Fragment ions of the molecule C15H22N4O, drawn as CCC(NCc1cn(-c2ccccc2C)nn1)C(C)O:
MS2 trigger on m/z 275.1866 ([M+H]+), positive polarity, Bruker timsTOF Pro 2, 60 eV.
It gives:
|mz|Relative intensity|ion|
|---:|---:|---:|
|80.0494|100|C5H6N+|
|106.0654|86||
|144.0805|56||
|91.0539|55|C7H7+|
|145.0759|55||
|107.0728|53||
|93.0571|45||
|108.0801|42||
|115.0544|36||
|143.0723|35||
|77.0383|29|C6H5+|
|142.0652|23||
|146.0842|18||
|117.0578|18||
|120.0809|17||
|82.0401|16|C3H4N3+|
|129.0571|13||
|118.0641|10||
|128.0498|8||
|127.0557|8||
CCS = 167.8
